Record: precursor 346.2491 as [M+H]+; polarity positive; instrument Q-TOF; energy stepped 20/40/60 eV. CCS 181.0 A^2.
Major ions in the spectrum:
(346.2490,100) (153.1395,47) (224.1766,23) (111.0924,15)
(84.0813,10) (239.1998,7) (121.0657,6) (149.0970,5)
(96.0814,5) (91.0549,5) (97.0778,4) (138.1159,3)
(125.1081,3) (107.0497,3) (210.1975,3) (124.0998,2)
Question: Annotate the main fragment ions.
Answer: 224.1766 C12H22N3O+; 153.1395 C9H17N2+; 111.0924 C6H11N2+
Question: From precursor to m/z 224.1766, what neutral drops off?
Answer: C8H10O
Question: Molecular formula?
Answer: C20H31N3O2
Question: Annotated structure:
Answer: CCC(Oc1ccccc1C)C(=O)N1CC(N2CCN(CC)CC2)C1
